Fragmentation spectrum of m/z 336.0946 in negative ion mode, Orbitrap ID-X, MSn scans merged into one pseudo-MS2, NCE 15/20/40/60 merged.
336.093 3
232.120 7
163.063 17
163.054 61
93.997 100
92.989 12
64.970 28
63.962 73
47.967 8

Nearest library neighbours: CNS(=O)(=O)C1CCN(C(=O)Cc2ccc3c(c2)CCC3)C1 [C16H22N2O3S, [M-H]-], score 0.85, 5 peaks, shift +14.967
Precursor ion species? [M-H]-
Candidate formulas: C11H17F2N5O3S (-0.4 ppm), C16H20ClN3OS (+0.9 ppm), C9H11F4N9O (-1.2 ppm), C12H10F3N9 (+2.2 ppm), C13H18ClF6N (-3.9 ppm); 36 CHNOPSFCl formulas within 5 ppm
Write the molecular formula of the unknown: C11H17F2N5O3S
Can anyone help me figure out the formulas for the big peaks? 163.054 C5H11N2O2S-; 93.997 CH4NO2S-; 63.962 O2S-
What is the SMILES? CNS(=O)(=O)C1CCN(C(=O)Nc2cnn(C)c2C(F)F)C1
